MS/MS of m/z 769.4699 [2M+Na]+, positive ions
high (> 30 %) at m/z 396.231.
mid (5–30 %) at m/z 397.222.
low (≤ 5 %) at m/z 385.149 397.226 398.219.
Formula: C18H35N3O3S
Instrument: Bruker timsTOF Pro 2
Collision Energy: 40 eV
Ccs: 271.1
